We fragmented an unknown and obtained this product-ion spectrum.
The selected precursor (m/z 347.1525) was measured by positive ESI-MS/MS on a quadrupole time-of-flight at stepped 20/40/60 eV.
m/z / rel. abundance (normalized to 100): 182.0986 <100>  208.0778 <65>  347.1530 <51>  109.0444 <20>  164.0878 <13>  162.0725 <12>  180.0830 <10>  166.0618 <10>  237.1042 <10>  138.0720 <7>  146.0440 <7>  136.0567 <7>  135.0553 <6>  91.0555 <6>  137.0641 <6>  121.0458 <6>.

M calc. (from [M+H]+): 347.1525 - 1.0073 = 346.1452 Da
Of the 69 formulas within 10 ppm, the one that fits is C17H19FN4O3 (+3.2 ppm, RDBE 10).
MS2 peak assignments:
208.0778 C11H11FNO2+, loss of C6H9N3O
182.0986 C10H13FNO+, loss of C7H7N3O2
164.0878 C10H11FN+, loss of C7H9N3O3
162.0725 C10H9FN+, loss of C7H11N3O3
109.0444 C7H6F+, loss of C10H14N4O3; fluorobenzyl
Substructures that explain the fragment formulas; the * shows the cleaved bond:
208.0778 *C(=O)N1CCOC(c2ccccc2F)C1
182.0986 *N1CCOC(c2ccccc2F)C1
109.0444 *C(*)c1ccccc1F
Formula C17H19FN4O3 - structure Fc1ccccc1C1CN(C(=O)NCc2nc(C3CC3)no2)CCO1.
